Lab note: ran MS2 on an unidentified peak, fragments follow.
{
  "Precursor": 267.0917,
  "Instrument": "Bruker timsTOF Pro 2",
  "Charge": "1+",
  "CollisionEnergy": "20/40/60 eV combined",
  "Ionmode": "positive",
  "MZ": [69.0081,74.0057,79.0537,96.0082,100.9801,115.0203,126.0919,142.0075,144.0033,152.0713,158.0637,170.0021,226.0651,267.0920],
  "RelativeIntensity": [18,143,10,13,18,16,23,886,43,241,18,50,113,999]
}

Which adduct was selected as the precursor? [M+H]+. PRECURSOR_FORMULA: C11H15N4O2S+. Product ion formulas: 152.0713 C8H10NO2+; 142.0075 C4H4N3OS+. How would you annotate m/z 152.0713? C8H10NO2+. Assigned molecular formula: C11H14N4O2S. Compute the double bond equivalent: 7. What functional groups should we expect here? amide. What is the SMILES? Cc1nsc(NC(=O)c2cc(C(C)(C)C)on2)n1.
